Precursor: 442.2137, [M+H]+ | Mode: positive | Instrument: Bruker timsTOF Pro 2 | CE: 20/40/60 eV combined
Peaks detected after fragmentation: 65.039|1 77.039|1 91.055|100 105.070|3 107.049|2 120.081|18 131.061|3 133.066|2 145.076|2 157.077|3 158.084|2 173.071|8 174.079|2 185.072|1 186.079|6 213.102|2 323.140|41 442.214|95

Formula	C27H27N3O3
Smiles	c1ccccc1CN1CC(c2nc3ccccc3n2CC(O)COc2ccccc2)CC1=O
